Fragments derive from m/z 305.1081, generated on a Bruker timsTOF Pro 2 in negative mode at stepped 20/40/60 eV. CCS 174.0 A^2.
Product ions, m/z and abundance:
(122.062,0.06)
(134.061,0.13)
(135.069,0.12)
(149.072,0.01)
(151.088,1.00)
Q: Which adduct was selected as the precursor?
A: [M-H]-
Q: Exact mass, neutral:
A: 306.1150
Q: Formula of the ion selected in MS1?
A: C14H17N4O2S-
Q: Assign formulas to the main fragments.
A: 151.088 C8H11N2O-; 134.061 C8H8NO-; 122.062 C7H8NO-
Q: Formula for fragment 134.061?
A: C8H8NO-
Q: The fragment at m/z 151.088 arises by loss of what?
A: C6H6N2OS
Q: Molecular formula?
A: C14H18N4O2S
Q: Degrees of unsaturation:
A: 8
Q: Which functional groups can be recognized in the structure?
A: urea; pyridine; thiazole
Q: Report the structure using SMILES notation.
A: Cc1cc(C)c(CNC(=O)NCc2cnc(C)s2)c(=O)[nH]1
Q: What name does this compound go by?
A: 1-[(4,6-dimethyl-2-oxo-1,2-dihydropyridin-3-yl)methyl]-3-[(2-methyl-1,3-thiazol-5-yl)methyl]urea
